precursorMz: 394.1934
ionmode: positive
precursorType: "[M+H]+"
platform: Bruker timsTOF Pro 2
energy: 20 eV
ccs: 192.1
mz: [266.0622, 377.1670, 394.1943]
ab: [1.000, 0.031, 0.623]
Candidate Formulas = C17H30Cl2FN5 (-0.3 ppm), C23H24FN3O2 (+2.2 ppm), C12H30ClF2N7OS (-7.1 ppm), C15H31F3NO5P (-7.8 ppm); 81 CHNOPSFCl formulas within 10 ppm
Formula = C23H24FN3O2
Fragments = 377.1670 C23H22FN2O2+; 266.0622 C16H9FNO2+
Smiles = CC(N)C1CCCN(C(=O)c2ccccc2-c2ncc(-c3ccccc3F)o2)C1
Name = 1-(1-{2-[5-(2-fluorophenyl)-1,3-oxazol-2-yl]benzoyl}piperidin-3-yl)ethan-1-amine
